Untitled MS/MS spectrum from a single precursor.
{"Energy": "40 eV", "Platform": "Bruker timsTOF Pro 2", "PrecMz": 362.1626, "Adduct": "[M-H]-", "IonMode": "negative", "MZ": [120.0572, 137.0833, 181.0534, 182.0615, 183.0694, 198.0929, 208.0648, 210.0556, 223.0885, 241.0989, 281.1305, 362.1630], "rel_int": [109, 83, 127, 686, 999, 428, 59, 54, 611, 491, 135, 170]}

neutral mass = 363.1695
precursor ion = C20H20N5O2-
fragments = 241.0989 C14H13N2O2-, 223.0885 C14H11N2O-, 198.0929 C13H12NO-, 183.0694 C10H7N4-, 182.0615 C12H8NO-
formula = C20H21N5O2
rdbe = 13
groups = amide, methoxy, aniline nitrogen, benzene ring
smiles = COc1cccc(Nc2ccccc2C(=O)NC2CCc3ncnn3C2)c1
